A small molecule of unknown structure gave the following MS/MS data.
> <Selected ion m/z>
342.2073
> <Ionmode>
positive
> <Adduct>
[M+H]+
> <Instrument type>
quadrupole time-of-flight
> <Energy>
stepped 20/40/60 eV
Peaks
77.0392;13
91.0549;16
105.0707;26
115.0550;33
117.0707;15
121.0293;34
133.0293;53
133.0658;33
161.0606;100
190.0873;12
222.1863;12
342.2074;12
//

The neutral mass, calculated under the [M+H]+ assumption, is 342.2073 - 1.0073 = 341.2000 Da.
Q: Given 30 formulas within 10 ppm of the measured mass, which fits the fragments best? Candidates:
C21H27NO3 +2.7 ppm, 100%
C15H28N5O2P +5.7 ppm, 100%
C14H24FN7O2 +7.2 ppm, 100%
Tied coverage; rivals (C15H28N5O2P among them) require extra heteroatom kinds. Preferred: C21H27NO3, +2.7 ppm, RDBE 9.
Subformula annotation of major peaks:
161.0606 C10H9O2+, loss of C11H19NO
133.0658 C9H9O+, loss of C12H19NO2
133.0293 C8H5O2+, loss of C13H23NO
121.0293 C7H5O2+, loss of C14H23NO
115.0550 C9H7+, loss of C12H21NO3
105.0707 C8H9+, loss of C13H19NO3
91.0549 C7H7+, loss of C14H21NO3
Fragments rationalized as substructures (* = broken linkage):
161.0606 *C(=O)c1ccccc1OC1CC1
133.0658 *c1ccccc1OC1CC1
121.0293 *Oc1ccccc1C(*)=O
Compound: 2-(2-cyclopropoxybenzoyl)-1-(oxan-4-yl)-2-azaspiro[3.3]heptane. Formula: C21H27NO3. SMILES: O=C(c1ccccc1OC1CC1)N1CC2(CCC2)C1C1CCOCC1.
